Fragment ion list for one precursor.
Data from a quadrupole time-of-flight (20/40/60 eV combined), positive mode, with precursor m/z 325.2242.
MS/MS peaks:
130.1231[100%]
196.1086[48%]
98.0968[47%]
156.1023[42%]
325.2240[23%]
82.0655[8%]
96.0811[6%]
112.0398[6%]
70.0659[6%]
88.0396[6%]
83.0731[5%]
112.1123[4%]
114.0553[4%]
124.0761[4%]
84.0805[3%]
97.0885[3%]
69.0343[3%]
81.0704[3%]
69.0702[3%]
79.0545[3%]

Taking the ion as [M+H]+, the neutral mass is 325.2242 - 1.0073 = 324.2169 Da.
With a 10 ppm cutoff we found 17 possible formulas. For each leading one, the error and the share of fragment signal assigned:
C9H28N10OS +0.3 ppm, 98%
C16H28N4O3 +2.4 ppm, 100%
C10H29N8O2P +5.6 ppm, 80%
C14H27F3N4O +10.0 ppm, 96%
Looks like C16H28N4O3 is the answer: fragments fit, +2.4 ppm, RDBE 5.
Fragment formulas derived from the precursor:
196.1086 C9H14N3O2+, loss of C7H15NO
156.1023 C8H14NO2+, loss of C8H15N3O
130.1231 C7H16NO+, loss of C9H13N3O2
112.0398 C5H6NO2+, loss of C11H23N3O
98.0968 C6H12N+, loss of C10H17N3O3
96.0811 C6H10N+, loss of C10H19N3O3
82.0655 C5H8N+, loss of C11H21N3O3
The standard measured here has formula C16H28N4O3 and structure COC1CN(C(=O)NCCCc2nc(C(C)C)no2)CCC1C.
The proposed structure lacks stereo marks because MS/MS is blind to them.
